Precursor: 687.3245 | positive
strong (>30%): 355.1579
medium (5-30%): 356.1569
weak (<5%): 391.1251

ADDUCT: [2M+Na]+
FORMULA: C17H24N4OS
INSTRUMENT: Bruker timsTOF Pro 2
COLLISION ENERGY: 20 eV
CCS: 255.0
